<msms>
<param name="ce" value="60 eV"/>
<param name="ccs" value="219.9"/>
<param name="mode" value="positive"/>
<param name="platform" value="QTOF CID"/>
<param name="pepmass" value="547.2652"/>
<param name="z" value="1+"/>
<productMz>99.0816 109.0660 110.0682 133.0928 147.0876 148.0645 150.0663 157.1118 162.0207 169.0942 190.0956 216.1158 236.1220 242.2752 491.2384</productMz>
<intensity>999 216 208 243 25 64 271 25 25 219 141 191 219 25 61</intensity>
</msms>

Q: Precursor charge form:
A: [2M+H]+
Q: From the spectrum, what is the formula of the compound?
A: C12H17F2N3O2
Q: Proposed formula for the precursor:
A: C24H35F4N6O4+
Q: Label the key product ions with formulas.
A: 150.0663 C7H8N3O+, 99.0816 C6H11O+
Q: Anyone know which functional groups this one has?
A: amide, pyrazole
Q: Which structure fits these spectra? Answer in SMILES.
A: Cc1[nH]nc(C(F)F)c1NC(=O)C1OC(C)CC1C
